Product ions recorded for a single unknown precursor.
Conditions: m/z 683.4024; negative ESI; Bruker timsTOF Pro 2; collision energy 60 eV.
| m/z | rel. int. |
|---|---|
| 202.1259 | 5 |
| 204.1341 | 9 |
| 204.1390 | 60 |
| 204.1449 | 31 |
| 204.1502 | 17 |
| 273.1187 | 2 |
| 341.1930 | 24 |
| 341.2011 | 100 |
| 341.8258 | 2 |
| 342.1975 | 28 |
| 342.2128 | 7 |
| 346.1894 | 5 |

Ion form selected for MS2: [2M-H]-
Which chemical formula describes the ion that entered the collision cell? C38H51N8O4-
Which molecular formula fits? C19H26N4O2
RDB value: 9
Canonical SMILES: Cc1cc(NC(=O)N2CCC(CCc3ccc(O)cc3)CC2)n(C)n1
